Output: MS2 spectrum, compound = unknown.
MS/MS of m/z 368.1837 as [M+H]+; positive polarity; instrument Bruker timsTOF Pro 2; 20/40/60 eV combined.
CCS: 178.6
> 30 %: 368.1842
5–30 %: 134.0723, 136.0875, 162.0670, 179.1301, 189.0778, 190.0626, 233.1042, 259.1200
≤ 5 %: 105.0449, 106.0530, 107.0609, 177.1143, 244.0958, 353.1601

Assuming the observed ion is [M+H]+, M is 368.1837 - 1.0073 = 367.1764 Da.
formula_candidates=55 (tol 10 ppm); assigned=C18H21N7O2; error=+2.0 ppm; rdbe=12
Major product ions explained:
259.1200 C13H15N4O2+, loss of C5H7N3
233.1042 C11H13N4O2+, loss of C7H9N3
190.0626 C9H8N3O2+, loss of C9H14N4
179.1301 C9H15N4+, loss of C9H7N3O2
162.0670 C8H8N3O+, loss of C10H14N4O
Fragmentation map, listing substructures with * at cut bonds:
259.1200 *CCN(CC*)C(=O)c1cc(C)nc2c1c(=O)[nH]n2C
190.0626 *C(=O)c1cc(C)nc2c1c(=O)[nH]n2C
179.1301 *N1CCN(c2ccnc(C)n2)CC1
162.0670 *c1cc(C)nc2c1c(=O)[nH]n2C
Everything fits 1,6-dimethyl-4-[4-(2-methylpyrimidin-4-yl)piperazine-1-carbonyl]-1H,2H,3H-pyrazolo[3,4-b]pyridin-3-one, C18H21N7O2, SMILES Cc1cc(C(=O)N2CCN(c3ccnc(C)n3)CC2)c2c(=O)[nH]n(C)c2n1.
